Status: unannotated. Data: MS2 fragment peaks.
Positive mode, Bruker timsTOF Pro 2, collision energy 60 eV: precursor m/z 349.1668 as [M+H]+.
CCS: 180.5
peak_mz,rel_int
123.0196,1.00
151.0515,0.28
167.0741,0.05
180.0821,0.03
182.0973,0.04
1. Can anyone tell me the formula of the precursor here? C20H21N4O2+
2. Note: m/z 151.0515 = C7H7N2O2+
3. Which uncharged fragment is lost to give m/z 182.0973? C7H9N3O2
4. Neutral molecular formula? C20H20N4O2
5. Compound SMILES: c1(C(=O)NC(Cc2ccccc2)c2ccccn2)cnn2c1OCCC2
